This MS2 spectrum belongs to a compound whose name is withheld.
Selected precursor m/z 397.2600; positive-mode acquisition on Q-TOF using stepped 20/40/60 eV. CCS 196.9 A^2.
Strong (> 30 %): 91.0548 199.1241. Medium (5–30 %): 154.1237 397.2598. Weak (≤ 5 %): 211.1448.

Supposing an [M+H]+ ion, M works out to 397.2600 - 1.0073 = 396.2527 Da.
How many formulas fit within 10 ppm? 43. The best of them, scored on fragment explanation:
C23H32N4O2 +0.5 ppm, 100%
C20H33FN4O3 -2.4 ppm, 100%
C21H37N2O3P -3.7 ppm, 100%
Parsimony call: C23H32N4O2 (+0.5 ppm, RDBE 10) beats C20H33FN4O3, which covers the fragments equally but needs more heteroatom kinds.
Fragment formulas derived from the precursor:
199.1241 C13H15N2+, loss of C10H18N2O2
154.1237 C9H16NO+, loss of C14H17N3O
91.0548 C7H7+, loss of C16H26N4O2; benzyl/tropylium
Structural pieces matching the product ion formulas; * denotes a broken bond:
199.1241 *Cc1c(C)nn(Cc2ccccc2)c1C
154.1237 *C1COCCN1C1CCCC1
91.0548 *Cc1ccccc1
Best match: N-[(1-benzyl-3,5-dimethyl-1H-pyrazol-4-yl)methyl]-4-cyclopentylmorpholine-3-carboxamide (C23H32N4O2), SMILES Cc1nn(Cc2ccccc2)c(C)c1CNC(=O)C1COCCN1C1CCCC1
